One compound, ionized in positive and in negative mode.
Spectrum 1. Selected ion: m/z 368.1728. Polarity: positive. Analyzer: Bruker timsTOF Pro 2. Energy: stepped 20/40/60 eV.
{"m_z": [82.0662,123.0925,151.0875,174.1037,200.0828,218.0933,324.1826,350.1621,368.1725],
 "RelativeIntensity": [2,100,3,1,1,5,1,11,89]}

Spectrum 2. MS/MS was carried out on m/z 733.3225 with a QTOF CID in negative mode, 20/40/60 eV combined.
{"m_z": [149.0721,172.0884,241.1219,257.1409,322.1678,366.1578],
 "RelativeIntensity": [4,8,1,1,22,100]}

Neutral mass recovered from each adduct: 367.1655 from 368.1728 as [M+H]+, 367.1649 from 733.3225 as [2M-H]-.
Neutral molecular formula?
C19H21N5O3
Main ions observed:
from the [M+H]+ precursor, 350.1621 C19H20N5O2+, 218.0933 C11H12N3O2+, 151.0875 C8H11N2O+, 123.0925 C7H11N2+
Structure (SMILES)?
c1cc(NC(=O)Cc2c(C)nn(C)c2C)cc(-n2ncc(C(=O)O)c2C)c1
